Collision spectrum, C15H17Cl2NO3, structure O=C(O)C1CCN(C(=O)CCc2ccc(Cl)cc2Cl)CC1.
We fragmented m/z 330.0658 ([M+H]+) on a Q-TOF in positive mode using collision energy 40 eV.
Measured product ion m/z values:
84.081 47 C5H10N+
94.066 10 C6H8N+
112.076 100 C6H10NO+
130.086 76 C6H12NO2+
137.016 25 C8H6Cl+
158.977 61 C7H5Cl2+
172.993 64 C8H7Cl2+
